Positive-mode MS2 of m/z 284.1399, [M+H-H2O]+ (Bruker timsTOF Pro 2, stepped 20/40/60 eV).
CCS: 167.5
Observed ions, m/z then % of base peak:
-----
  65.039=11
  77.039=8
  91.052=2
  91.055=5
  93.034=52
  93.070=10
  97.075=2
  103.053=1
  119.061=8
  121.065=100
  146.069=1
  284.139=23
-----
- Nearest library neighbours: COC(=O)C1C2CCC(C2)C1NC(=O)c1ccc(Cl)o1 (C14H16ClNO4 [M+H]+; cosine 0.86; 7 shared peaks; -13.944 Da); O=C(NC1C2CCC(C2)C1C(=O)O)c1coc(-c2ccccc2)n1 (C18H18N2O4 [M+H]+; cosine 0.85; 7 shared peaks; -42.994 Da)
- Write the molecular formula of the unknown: C16H19N3O3
- Which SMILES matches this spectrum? O=C(NC1C2CCC(C2)C1C(=O)O)c1ccnc(C2CC2)n1
